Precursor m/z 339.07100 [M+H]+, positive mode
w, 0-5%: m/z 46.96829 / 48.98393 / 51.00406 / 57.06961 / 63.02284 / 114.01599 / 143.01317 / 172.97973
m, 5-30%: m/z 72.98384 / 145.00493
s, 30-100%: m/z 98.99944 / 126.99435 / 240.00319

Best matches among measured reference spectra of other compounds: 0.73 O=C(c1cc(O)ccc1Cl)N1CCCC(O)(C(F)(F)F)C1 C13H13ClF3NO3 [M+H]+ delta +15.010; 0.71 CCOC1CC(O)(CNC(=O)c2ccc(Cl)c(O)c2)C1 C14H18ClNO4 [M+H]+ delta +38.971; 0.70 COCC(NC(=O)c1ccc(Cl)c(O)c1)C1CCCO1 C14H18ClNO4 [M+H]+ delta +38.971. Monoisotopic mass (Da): 338.0645. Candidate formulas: C9H13ClF2N8S (-1.0 ppm), C13H14ClF3N2O3 (-2.3 ppm), C21H16Cl2 (+2.4 ppm), C12H6N10O3 (+3.8 ppm), C16H15FO5S (+3.8 ppm); 55 CHNOPSFCl formulas within 5 ppm. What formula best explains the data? C13H14ClF3N2O3. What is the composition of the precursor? C13H15ClF3N2O3+. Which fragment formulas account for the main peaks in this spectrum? 240.00319 C8H6ClF3NO2+; 126.99435 C6H4ClO+; 98.99944 C5H4Cl+. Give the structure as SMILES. CCC(C)NC(=O)NC1(C(F)(F)F)Oc2ccc(Cl)cc2O1. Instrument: Orbitrap ID-X, MSn scans merged into one pseudo-MS2. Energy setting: merged NCE 15/20/40/60.
